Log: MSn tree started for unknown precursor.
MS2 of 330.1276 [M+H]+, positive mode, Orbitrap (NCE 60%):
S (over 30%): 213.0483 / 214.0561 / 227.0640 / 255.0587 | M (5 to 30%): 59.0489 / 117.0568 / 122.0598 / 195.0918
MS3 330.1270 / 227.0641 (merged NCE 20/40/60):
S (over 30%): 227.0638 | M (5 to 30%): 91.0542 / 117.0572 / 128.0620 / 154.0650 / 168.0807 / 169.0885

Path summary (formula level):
C17H20N3O2S+, minus C4H9NO2 gives C13H11N2S+
formula: C17H19N3O2S
smiles: COCCNC(=O)CCc1csc2nc(-c3ccccc3)cn12
